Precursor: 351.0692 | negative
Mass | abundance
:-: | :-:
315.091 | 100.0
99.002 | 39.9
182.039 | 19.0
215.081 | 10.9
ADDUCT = [M+Cl]-
FORMULA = C15H16N4O2S
GROUPS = lactam, urea, benzene ring, piperazine, thiazole
SMILES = Cc1ccccc1NC(=O)N1CCN(c2nccs2)C(=O)C1
NAME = N-(2-methylphenyl)-3-oxo-4-(1,3-thiazol-2-yl)piperazine-1-carboxamide
INSTRUMENT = Orbitrap ID-X
COLLISION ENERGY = stepped or merged NCE 15/20/60
